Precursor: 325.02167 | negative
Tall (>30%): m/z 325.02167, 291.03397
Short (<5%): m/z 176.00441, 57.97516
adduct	[M-H]-
formula	C15H10N4OS2
fragments	176.00441 C8H4N2OS-
smiles	O=c1nc(SCc2cccc3nsnc23)[nH]c2ccccc12
instrument	Orbitrap ID-X
collision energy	NCE 20%
